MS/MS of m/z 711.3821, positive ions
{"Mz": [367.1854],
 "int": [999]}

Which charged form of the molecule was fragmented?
[2M+Na]+
What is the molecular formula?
C17H24N6O2
Hydrogen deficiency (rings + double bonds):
9
Which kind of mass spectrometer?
Bruker timsTOF Pro 2
Which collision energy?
20 eV
CCS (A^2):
263.8
